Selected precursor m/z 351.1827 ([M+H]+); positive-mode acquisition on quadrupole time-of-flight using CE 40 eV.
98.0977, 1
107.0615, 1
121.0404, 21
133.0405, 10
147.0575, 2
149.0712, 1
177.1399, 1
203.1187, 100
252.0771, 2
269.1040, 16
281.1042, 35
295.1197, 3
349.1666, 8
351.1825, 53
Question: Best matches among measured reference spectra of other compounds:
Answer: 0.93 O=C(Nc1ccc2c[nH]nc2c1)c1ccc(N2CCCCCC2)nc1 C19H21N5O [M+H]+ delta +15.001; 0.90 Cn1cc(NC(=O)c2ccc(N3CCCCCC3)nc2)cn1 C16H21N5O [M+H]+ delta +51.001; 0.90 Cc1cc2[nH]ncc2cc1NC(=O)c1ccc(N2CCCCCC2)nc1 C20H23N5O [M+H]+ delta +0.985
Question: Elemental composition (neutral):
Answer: C20H22N4O2
Question: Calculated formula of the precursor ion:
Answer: C20H23N4O2+
Question: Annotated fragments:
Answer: 281.1042 C15H13N4O2+, 269.1040 C14H13N4O2+, 203.1187 C12H15N2O+, 133.0405 C7H5N2O+, 121.0404 C6H5N2O+
Question: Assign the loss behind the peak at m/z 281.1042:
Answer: C5H10
Question: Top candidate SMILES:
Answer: O=C(Nc1ccc2c(c1)C(=O)NC2)c1ccc(N2CCCCCC2)nc1
